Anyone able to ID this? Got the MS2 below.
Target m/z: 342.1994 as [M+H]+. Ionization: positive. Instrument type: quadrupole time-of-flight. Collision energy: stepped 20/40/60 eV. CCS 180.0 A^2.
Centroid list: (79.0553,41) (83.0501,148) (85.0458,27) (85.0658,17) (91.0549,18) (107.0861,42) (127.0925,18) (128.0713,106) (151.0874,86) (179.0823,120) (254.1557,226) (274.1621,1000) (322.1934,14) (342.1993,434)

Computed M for [M+H]+: 342.1994 - 1.0073 = 341.1921
Elemental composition C17H25F2N3O2 (+1.9 ppm, RDBE 6), picked from 31 formulas within 10 ppm.
Consistent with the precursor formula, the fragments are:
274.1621 C14H22F2NO2+, loss of C3H4N2
254.1557 C14H21FNO2+, loss of C3H5FN2
179.0823 C9H11N2O2+, loss of C8H15F2N
128.0713 C6H10NO2+, loss of C11H16F2N2
83.0501 C5H7O+, loss of C12H19F2N3O
Final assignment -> rac-(2R,3R)-N-[2-(4,4-difluorocyclohexyl)ethyl]-3-[(1H-pyrazol-1-yl)methyl]oxolane-2-carboxamide, C17H25F2N3O2, O=C(NCCC1CCC(F)(F)CC1)C1OCCC1Cn1cccn1
